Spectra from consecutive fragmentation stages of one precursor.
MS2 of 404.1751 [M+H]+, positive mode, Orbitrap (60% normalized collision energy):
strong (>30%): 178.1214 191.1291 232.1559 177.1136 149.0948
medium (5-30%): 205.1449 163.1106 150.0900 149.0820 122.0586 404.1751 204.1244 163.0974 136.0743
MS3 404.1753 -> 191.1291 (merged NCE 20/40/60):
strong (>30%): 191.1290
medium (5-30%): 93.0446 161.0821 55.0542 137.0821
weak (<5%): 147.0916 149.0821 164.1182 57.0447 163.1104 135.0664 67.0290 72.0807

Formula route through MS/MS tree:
C19H26N5O3S+ -(C9H11NO3S)-> C10H15N4+
{"formula": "C19H25N5O3S", "smiles": "CCC1CN2C=NC(N3CCN(S(=O)(=O)c4cccc(OC)c4)CC3)=CC2=N1", "name": "1-{2-ETHYL-2H,3H-IMIDAZO[1,2-C]PYRIMIDIN-7-YL}-4-(3-METHOXYBENZENESULFONYL)PIPERAZINE"}
